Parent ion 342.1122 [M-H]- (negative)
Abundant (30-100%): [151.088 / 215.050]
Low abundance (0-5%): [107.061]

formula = C14H21N3O5S
fragments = 215.050 C8H11N2O3S-, 151.088 C8H11N2O-
smiles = O1CCC(n2cc(S(=O)(=O)N3C(C)CCC3C(=O)O)cn2)CC1
instrument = Bruker timsTOF Pro 2
collision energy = 40 eV
ccs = 183.6
